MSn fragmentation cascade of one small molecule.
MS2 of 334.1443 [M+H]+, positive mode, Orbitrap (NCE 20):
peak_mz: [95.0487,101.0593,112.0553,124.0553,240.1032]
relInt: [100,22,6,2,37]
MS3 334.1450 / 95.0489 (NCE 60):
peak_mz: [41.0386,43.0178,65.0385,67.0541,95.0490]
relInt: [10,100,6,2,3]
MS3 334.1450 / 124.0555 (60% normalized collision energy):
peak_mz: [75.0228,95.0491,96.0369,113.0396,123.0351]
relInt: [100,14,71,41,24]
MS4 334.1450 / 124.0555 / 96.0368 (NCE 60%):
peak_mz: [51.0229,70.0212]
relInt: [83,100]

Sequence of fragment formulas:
C18H21FNO4+, minus C12H14FNO3 gives C6H7O+
C18H21FNO4+, minus C11H14O4 gives C7H7FN+, minus CH2N gives C6H5F+
1. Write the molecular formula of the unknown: C18H20FNO4
2. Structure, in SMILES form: Cc1ccc(CN(C(=O)C2OCCOC2C)c2ccc(F)cc2)o1
